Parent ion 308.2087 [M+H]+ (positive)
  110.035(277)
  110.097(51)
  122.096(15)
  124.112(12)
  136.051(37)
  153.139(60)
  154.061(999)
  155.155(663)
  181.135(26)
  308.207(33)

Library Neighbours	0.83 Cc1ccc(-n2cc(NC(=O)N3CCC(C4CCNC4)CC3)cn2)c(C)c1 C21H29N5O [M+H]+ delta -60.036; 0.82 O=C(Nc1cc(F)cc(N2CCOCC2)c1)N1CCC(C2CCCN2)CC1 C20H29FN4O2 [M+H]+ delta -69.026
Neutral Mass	307.2008
Candidate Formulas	C15H25N5O2 (+1.9 ppm), C13H30N3O3P (-3.4 ppm), C14H30ClN3O2 (-4.0 ppm), C13H24F3N5 (+9.9 ppm); 10 CHNOPSFCl formulas within 10 ppm
Formula	C15H25N5O2
Precursor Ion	C15H26N5O2+
Groups	amide, alcohol, tertiary amine, pyrrolidine, pyrazole
Smiles	CN1CC2(C)CN(C(=O)c3cnn(CCO)c3N)CC2(C)C1
Instrument	Bruker timsTOF Pro 2
Collision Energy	40 eV
Ccs	171.2
